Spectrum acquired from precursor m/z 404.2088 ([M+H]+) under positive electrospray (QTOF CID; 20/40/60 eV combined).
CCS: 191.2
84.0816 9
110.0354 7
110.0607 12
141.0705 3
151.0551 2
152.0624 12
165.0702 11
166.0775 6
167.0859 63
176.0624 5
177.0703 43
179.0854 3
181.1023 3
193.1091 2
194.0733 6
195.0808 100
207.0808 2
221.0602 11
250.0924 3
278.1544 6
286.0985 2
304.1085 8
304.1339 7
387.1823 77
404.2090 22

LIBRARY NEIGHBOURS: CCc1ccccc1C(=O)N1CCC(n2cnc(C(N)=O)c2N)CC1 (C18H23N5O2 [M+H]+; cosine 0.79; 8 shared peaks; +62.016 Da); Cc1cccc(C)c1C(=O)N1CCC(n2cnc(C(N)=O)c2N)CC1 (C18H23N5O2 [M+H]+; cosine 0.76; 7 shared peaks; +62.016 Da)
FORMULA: C23H25N5O2
PRECURSOR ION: C23H26N5O2+
FRAGMENTS: 387.1823 C23H23N4O2+, 195.0808 C14H11O+, 177.0703 C14H9+, 167.0859 C13H11+, 152.0624 C12H8+
NEUTRAL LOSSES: H3N (ammonia) to 387.1823
DIAGNOSTIC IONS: 84.0816 = tetrahydropyridinium (piperidine type)
SMILES: NC(=O)c1ncn(C2CCN(C(=O)C3CC3c3ccc4ccccc4c3)CC2)c1N
